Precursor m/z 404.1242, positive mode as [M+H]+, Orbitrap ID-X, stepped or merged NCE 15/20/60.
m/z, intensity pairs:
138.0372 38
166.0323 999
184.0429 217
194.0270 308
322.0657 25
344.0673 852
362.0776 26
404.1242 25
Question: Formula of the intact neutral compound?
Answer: C17H20F3N3O3S
Question: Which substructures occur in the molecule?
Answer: ester, amide, thiophene, pyrazole, trifluoromethyl
Question: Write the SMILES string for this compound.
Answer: Cc1sc(NC(=O)Cn2nc(C(F)(F)F)cc2C)c(C(=O)OC(C)C)c1C
